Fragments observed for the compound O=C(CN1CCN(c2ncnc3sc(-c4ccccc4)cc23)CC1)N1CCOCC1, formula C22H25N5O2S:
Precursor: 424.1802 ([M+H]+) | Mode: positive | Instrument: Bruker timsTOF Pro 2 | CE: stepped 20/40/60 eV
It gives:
{254.0751, 100}
{424.1814, 85}
{280.0907, 33}
{309.1175, 17}
{211.0330, 11}
{228.0595, 8}
{256.0729, 7}
{82.0653, 6}
{252.0596, 4}
{282.0899, 3}
{186.0376, 2}
{227.0624, 2}
{100.0763, 2}
